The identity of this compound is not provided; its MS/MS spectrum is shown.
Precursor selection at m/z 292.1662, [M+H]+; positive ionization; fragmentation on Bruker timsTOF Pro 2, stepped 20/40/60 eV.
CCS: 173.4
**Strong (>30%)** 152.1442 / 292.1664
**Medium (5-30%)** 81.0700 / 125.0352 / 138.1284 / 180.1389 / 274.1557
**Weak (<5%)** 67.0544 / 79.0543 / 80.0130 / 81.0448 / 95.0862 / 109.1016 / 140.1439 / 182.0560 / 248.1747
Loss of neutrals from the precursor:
H2O (water) to 274.1557
Which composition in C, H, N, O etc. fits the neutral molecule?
C15H21N3O3
Which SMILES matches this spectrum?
n1(CC(=O)N2CC3CCCCCC3C2)cc(C(=O)O)cn1
